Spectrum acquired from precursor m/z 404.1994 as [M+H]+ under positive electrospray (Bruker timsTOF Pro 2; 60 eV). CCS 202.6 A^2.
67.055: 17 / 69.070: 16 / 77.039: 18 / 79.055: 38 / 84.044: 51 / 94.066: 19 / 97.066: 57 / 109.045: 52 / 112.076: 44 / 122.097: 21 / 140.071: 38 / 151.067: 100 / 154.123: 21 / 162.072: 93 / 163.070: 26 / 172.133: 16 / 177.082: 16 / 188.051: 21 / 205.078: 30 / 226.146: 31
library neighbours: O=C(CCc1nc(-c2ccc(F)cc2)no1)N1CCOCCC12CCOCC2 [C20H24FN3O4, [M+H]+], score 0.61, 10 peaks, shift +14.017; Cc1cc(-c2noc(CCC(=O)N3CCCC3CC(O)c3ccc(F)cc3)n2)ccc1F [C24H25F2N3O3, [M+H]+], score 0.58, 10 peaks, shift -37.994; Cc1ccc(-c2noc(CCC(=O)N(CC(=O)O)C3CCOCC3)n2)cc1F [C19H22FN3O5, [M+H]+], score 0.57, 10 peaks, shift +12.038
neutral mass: 403.1907
formula: C21H26FN3O4
fragments: 151.067 C8H8FN2+; 112.076 C6H10NO+; 109.045 C7H6F+; 97.066 C6H9O+; 84.044 C4H6NO+
smiles: Cc1cc(-c2noc(CCC(=O)N3CC(C)OC4(CCOCC4)C3)n2)ccc1F
